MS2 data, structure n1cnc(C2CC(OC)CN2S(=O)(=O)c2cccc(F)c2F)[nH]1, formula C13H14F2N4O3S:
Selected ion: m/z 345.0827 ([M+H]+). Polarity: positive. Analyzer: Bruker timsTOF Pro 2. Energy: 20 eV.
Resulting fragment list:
{"mz_array": [345.083, 313.057, 276.050, 250.035, 244.024, 193.014, 160.987, 151.062, 136.075, 120.056, 119.049, 96.056, 88.040, 73.053], "intensity_array": [100, 26, 16, 8, 3, 12, 2, 4, 13, 6, 4, 5, 5, 2], "ion": ["C13H15F2N4O3S+", "C12H11F2N4O2S+", "C11H12F2NO3S+", "C9H10F2NO3S+", "C10H8F2NO2S+", "", "C6H3F2OS+", "", "", "C6H6N3+", "", "C4H6N3+", "", ""]}
